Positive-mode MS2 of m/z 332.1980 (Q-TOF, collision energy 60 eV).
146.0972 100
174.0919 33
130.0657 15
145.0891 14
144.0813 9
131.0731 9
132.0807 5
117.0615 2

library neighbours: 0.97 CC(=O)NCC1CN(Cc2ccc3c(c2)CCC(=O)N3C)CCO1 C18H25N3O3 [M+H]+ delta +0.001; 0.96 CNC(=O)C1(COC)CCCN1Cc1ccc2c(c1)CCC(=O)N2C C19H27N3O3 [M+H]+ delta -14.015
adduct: [M+H]+
neutral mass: 331.1896
formula: C18H25N3O3
precursor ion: C18H26N3O3+
name: 2-(methoxymethyl)-1-[(1-methyl-2-oxo-1,2,3,4-tetrahydroquinolin-6-yl)methyl]pyrrolidine-2-carboxamide
smiles: COCC1(C(N)=O)CCCN1Cc1ccc2c(c1)CCC(=O)N2C
